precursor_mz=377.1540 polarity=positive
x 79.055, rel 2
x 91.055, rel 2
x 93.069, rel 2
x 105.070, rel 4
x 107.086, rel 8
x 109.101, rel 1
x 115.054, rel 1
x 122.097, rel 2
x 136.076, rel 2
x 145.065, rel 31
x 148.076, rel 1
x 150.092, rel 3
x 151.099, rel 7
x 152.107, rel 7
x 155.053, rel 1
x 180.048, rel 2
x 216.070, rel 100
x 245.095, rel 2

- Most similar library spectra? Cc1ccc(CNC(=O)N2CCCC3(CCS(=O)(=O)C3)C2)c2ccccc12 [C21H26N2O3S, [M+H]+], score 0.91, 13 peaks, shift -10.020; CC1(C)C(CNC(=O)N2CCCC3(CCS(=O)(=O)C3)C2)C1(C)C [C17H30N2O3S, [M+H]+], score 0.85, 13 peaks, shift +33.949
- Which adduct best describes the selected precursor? [M+H]+
- Which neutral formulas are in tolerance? C10H26FN6O4PS (+2.5 ppm), C16H23ClF2N4O2 (-2.8 ppm), C19H24N2O4S (+2.8 ppm), C11H29ClN6O2S2 (-3.9 ppm), C21H25ClO4 (+6.9 ppm); 109 CHNOPSFCl formulas within 10 ppm
- Formula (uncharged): C19H24N2O4S
- Assign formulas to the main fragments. 216.070 C9H14NO3S+; 145.065 C10H9O+; 107.086 C8H11+
- Structural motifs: sulfone, urea, benzene ring, piperidine, furan
- Best-matching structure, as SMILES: Cc1c(CNC(=O)N2CCCC3(CCS(=O)(=O)C3)C2)oc2ccccc12
- Which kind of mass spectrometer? Bruker timsTOF Pro 2
- Collision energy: 40 eV
- CCS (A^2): 263.8
